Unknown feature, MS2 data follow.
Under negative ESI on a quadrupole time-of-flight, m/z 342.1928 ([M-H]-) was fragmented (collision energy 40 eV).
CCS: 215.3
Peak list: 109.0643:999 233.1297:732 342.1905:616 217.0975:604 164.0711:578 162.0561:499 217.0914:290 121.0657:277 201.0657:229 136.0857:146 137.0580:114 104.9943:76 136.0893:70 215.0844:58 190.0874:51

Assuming [M-H]-, subtracting the adduct gives 342.1928 + 1.0073 = 343.2001 Da for the neutral.
10 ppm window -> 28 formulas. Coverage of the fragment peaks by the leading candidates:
C13H26ClN9 +0.3 ppm, 88%
C18H33NOS2 -0.8 ppm, 85%
C18H25N5O2 -2.2 ppm, 92%
C11H30FN7S2 +3.7 ppm, 86%
C13H28F3N5S -4.9 ppm, 85%
A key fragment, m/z 215.0844, matches C12H11N2O2- derived from C18H25N5O2 and has no counterpart in C13H26ClN9.
Best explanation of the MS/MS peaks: C18H25N5O2 (-2.2 ppm, RDBE 9).
Fragment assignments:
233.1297 C13H17N2O2-, loss of C5H7N3
217.0975 C12H13N2O2-, loss of C6H11N3
164.0711 C9H10NO2-, loss of C9H14N4
162.0561 C9H8NO2-, loss of C9H16N4
136.0893 C7H10N3-, loss of C11H14N2O2
121.0657 C8H9O-, loss of C10H15N5O
109.0643 C7H9O-, loss of C11H15N5O
Matched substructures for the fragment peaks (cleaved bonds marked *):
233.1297 *N1CCN(C(=O)c2ccc(C)c(OC)c2)CC1
164.0711 *N(*)C(=O)c1ccc(C)c(OC)c1
162.0561 *N(*)C(=O)c1ccc(C)c(OC)c1
121.0657 *c1ccc(C)c(OC)c1
Output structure CCc1nc(CN2CCN(C(=O)c3ccc(C)c(OC)c3)CC2)n[nH]1, formula C18H25N5O2.
